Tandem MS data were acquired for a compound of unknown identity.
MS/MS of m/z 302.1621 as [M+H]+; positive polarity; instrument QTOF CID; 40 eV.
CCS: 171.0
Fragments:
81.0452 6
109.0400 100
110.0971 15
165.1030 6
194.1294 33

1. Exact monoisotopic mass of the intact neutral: 301.1539
2. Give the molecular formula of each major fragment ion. 194.1294 C10H16N3O+, 110.0971 C7H12N+, 109.0400 C5H5N2O+
3. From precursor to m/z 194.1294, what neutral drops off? C5H4N2O
4. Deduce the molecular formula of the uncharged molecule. C15H19N5O2
5. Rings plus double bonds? 9
6. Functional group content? amide; pyrrolidine; imidazole
7. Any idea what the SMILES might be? Cc1noc(C23CCCC2CN(C(=O)c2c[nH]c(C)n2)C3)n1
